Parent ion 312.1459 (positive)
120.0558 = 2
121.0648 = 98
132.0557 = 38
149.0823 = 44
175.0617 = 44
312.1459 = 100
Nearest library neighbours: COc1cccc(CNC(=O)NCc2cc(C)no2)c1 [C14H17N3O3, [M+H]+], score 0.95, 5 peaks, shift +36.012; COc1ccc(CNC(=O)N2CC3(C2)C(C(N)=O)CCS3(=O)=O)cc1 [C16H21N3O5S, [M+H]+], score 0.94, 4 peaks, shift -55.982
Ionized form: [M+H]+
Mass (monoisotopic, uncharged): 311.1382
Formulas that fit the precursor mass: C8H19ClFN9O (+0.4 ppm), C16H17N5O2 (+1.3 ppm), C13H18FN5O3 (-2.4 ppm), C16H25NOS2 (+2.8 ppm), C15H22ClN3O2 (-4.6 ppm); 13 CHNOPSFCl formulas within 5 ppm
Neutral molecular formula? C16H17N5O2
Q: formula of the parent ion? C16H18N5O2+
Label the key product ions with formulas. 175.0617 C8H7N4O+; 149.0823 C7H9N4+; 132.0557 C7H6N3+; 121.0648 C8H9O+
Canonical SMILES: COc1ccc(CNC(=O)NCc2nnc3ccccn23)cc1
State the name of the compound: 1-(4-methoxybenzyl)-3-([1,2,4]triazolo[4,3-a]pyridin-3-ylmethyl)urea
MS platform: Orbitrap ID-X
Collision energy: NCE 20
